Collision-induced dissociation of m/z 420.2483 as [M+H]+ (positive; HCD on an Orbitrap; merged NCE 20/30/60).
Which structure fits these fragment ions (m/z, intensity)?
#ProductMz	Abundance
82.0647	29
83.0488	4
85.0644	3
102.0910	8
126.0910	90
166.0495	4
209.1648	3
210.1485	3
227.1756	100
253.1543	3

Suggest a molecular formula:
C22H33N3O5
Enter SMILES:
CCOC(=O)c1c(C)[nH]c(C(=O)N2CCC(CC(=O)NCC3CCCO3)CC2)c1C
